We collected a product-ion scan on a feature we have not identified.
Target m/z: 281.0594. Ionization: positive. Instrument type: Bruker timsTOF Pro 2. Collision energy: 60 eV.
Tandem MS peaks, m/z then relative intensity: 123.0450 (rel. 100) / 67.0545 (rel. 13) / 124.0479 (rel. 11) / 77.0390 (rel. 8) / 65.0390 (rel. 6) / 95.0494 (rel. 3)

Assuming [M+H]+, subtracting the adduct gives 281.0594 - 1.0073 = 280.0521 Da for the neutral.
Taking C12H12N2O4S from the 51 candidates at 10 ppm (+1.2 ppm error, RDBE 8).
Reading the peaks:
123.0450 C7H7O2+, loss of C5H6N2O2S
77.0390 C6H5+, loss of C6H8N2O4S
67.0545 C5H7+, loss of C7H6N2O4S
65.0390 C5H5+, loss of C7H8N2O4S
Which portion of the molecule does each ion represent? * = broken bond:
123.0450 *C(=O)c1oc(C)cc1C
In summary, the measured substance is c1c(C)oc(C(=O)NCc2nc(C(=O)O)cs2)c1C, of composition C12H12N2O4S.
